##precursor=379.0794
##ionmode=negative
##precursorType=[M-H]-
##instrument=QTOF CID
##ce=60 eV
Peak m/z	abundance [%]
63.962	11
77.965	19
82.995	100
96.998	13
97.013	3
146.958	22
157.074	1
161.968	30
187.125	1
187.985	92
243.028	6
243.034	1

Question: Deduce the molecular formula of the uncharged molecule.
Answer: C17H20N2O4S2
Question: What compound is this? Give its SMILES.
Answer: c1csc(S(=O)(=O)NC2CCN(C(C(=O)O)c3ccccc3)CC2)c1
Question: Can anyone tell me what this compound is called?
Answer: 2-phenyl-2-[4-(thiophene-2-sulfonamido)piperidin-1-yl]acetic acid
